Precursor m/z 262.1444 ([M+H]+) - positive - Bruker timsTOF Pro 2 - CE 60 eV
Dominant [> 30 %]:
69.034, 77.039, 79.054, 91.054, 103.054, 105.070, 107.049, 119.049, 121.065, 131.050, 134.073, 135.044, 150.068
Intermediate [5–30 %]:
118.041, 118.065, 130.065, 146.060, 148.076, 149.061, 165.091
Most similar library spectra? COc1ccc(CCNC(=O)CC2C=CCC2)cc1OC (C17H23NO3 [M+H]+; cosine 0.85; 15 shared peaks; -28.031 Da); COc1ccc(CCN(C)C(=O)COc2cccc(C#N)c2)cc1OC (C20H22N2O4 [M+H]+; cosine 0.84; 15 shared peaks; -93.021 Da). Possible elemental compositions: C12H20FNO4 (-2.0 ppm), C15H19NO3 (+2.4 ppm), C9H20N5O2P (+6.4 ppm); 9 CHNOPSFCl formulas within 10 ppm. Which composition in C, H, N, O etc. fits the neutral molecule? C15H19NO3. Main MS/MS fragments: 135.044 C8H7O2+, 121.065 C8H9O+, 103.054 C8H7+, 91.054 C7H7+, 77.039 C6H5+. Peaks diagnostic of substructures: 121.065 = methoxybenzyl; 107.049 = hydroxybenzyl; 91.054 = benzyl/tropylium; 77.039 = phenyl. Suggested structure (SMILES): COc1cc2c(cc1OC)CN(C(=O)C1CC1)CC2. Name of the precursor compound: 2-cyclopropanecarbonyl-6,7-dimethoxy-1,2,3,4-tetrahydroisoquinoline.
